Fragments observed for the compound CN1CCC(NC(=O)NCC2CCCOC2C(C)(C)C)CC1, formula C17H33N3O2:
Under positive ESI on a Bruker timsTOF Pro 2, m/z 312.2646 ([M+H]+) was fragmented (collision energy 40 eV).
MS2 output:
70.0669	24
96.0816	45
98.0975	667
113.0716	29
115.1237	75
141.1031	999
172.1704	37
Collision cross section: 183.7
